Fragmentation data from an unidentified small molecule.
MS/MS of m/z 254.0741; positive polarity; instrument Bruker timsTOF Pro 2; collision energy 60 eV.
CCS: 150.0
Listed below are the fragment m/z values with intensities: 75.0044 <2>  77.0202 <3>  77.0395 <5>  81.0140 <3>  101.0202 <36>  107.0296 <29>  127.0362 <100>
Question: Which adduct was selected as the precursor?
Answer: [M+H]+
Question: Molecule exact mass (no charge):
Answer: 253.0663
Question: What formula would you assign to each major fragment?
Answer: 127.0362 C7H5F2+; 107.0296 C7H4F+
Question: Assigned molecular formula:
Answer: C11H9F2N3O2
Question: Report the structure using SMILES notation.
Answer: c1cc(F)cc(F)c1Cn1nnc(C(=O)O)c1C
